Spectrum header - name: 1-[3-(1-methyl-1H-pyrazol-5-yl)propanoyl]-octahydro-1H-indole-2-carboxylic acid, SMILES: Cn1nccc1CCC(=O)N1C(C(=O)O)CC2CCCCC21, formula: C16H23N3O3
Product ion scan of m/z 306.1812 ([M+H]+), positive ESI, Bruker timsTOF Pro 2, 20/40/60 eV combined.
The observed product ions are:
BIG PEAKS [30-100%]	124.112 306.182
MID-SIZE PEAKS [5-30%]	95.061 170.118 260.177
SMALL PEAKS [0-5%]	81.070 109.077 137.071 155.082
CCS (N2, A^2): 169.0
